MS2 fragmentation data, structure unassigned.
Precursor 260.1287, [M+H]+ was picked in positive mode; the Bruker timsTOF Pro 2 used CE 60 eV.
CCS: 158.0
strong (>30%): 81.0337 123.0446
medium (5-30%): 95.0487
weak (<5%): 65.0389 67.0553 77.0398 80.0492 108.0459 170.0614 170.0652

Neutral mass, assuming [M+H]+: 260.1287 - 1.0073 = 259.1214 Da.
10 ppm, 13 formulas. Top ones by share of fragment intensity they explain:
C8H17N7OS -0.4 ppm, 100%
C12H18FNO4 -2.2 ppm, 99%
C15H17NO3 +2.2 ppm, 99%
C9H18N5O2P +6.2 ppm, 100%
C8H14FN7O2 +8.2 ppm, 100%
Fragment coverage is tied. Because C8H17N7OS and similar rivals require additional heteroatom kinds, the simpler C15H17NO3 is chosen (+2.2 ppm; RDBE 8).
Assign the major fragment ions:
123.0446 C7H7O2+, loss of C8H11NO
95.0487 C6H7O+, loss of C9H11NO2
81.0337 C5H5O+, loss of C10H13NO2
80.0492 C5H6N+, loss of C10H12O3
65.0389 C5H5+, loss of C10H13NO3
Fragment-to-structure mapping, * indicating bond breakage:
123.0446 *C(=O)c1cc(C)oc1C
95.0487 *c1cc(C)oc1C
What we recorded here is N-(2-ethoxyphenyl)-2,5-dimethylfuran-3-carboxamide, with formula C15H17NO3 and SMILES CCOc1ccccc1NC(=O)c1cc(C)oc1C.
